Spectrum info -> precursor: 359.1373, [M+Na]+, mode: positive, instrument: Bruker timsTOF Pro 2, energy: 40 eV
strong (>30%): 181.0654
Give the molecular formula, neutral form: C20H20N2O3. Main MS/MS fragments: 181.0654 C13H9O+. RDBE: 12. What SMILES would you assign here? N1(CCC(=O)NC2c3ccccc3Oc3ccccc32)CCCC1=O.
